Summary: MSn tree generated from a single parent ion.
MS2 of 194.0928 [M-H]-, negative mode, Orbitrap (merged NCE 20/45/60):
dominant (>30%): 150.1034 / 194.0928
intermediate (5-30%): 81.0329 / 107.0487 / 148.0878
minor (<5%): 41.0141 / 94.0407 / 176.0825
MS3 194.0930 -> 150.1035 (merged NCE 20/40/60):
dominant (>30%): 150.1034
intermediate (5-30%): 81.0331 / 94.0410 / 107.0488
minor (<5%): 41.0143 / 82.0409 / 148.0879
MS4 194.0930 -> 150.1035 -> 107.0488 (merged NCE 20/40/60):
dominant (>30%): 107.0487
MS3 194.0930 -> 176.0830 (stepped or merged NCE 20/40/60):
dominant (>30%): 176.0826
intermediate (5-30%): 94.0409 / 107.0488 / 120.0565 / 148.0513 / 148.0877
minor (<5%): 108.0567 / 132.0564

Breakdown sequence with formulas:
C9H12N3O2- -(CO2)-> C8H12N3- -(C3H7)-> C5H5N3-
C9H12N3O2- -(H2O)-> C9H10N3O-
1. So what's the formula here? C9H13N3O2
2. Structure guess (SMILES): O=C(O)C1CCC(c2ncn[nH]2)CC1
